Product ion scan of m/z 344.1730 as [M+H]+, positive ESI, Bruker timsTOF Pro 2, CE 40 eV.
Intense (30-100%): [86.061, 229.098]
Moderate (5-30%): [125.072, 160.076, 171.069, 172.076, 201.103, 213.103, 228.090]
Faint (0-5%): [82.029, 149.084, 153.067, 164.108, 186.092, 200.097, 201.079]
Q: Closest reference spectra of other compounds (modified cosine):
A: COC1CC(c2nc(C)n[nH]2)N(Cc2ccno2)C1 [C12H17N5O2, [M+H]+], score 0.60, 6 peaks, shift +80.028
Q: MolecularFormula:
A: C17H21N5O3
Q: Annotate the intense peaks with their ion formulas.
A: 172.076 C11H10NO+, 164.108 C10H14NO+, 160.076 C10H10NO+, 86.061 C4H8NO+
Q: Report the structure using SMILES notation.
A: COc1ccc2c(c1NC(=O)c1cn(CC(=O)N(C)C)nn1)CCC2
Q: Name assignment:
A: 1-[(dimethylcarbamoyl)methyl]-N-(5-methoxy-2,3-dihydro-1H-inden-4-yl)-1H-1,2,3-triazole-4-carboxamide
